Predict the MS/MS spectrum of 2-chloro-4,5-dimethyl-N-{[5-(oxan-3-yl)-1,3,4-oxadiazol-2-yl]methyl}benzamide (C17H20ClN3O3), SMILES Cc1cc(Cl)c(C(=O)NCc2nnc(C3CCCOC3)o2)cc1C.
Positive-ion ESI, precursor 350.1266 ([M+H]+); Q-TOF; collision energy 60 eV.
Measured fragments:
above 30% of base peak: 77.039 [C6H5+] / 103.055 [C8H7+] / 104.062 [C8H8+] / 139.031 [C8H8Cl+] / 167.027 [C9H8ClO+]
5-30%: 102.047 [C8H6+]
Ion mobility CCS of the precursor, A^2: 188.2
